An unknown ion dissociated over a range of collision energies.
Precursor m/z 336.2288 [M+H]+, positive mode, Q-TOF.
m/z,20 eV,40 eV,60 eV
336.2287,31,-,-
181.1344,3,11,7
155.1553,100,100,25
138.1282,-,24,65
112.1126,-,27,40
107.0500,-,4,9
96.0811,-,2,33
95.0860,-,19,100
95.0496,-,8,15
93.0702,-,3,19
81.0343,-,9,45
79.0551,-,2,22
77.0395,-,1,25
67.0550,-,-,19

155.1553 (C9H19N2+) is most intense at low collision energy but is overtaken by 95.0860 (C7H11+) at high collision energy.
FORMULA: C18H29N3O3
SMILES: COCCC(NC(=O)N1CCCC12CCN(C)CC2)c1ccco1
